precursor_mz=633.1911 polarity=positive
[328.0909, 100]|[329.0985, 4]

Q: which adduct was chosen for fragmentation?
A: [2M+Na]+
Q: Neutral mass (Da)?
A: 305.1012
Q: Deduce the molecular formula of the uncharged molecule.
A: C14H15N3O5
Q: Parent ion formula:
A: C28H30N6NaO10+
Q: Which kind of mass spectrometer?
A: Bruker timsTOF Pro 2
Q: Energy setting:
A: 20 eV
Q: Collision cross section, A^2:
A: 225.8
